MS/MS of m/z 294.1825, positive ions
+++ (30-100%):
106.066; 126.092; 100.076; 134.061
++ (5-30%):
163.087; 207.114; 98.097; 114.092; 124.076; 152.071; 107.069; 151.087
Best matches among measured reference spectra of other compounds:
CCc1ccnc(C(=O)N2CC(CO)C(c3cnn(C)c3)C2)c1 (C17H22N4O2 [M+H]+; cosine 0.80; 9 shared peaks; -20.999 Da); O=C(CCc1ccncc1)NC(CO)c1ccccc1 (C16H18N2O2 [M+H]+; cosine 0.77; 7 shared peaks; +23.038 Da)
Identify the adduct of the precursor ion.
[M+H]+
Anyone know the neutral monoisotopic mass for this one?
293.1739
Formula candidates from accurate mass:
C13H20FN7 (-4.1 ppm), C15H23N3O3 (+4.4 ppm), C15H23F4N (-4.9 ppm), C20H23NO (-9.3 ppm); 14 CHNOPSFCl formulas within 10 ppm
Chemical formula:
C15H23N3O3
Precursor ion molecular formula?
C15H24N3O3+
Library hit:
4-ethyl-N-[2-hydroxy-3-(morpholin-4-yl)propyl]pyridine-2-carboxamide
Can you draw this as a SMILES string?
CCc1ccnc(C(=O)NCC(O)CN2CCOCC2)c1
Instrument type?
Bruker timsTOF Pro 2
Collision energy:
40 eV
CCS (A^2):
170.8
